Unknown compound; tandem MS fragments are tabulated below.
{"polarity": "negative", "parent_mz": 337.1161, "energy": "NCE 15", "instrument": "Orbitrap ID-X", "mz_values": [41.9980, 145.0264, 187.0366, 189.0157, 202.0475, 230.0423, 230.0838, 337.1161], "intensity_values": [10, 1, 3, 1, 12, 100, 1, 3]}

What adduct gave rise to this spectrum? [M-H]-. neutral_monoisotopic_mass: 338.1242. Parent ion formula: C17H16F3N2O2-. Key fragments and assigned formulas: 41.9980 CNO-. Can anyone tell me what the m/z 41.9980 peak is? CNO-. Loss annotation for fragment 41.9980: C16H16F3NO. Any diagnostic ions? 41.9980 = cyanate. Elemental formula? C17H17F3N2O2. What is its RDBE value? 9. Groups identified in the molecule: alcohol; urea; benzene ring; trifluoromethyl. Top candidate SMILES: c1(C(F)(F)F)ccc(C(O)CNC(=O)Nc2ccc(C)cc2)cc1.
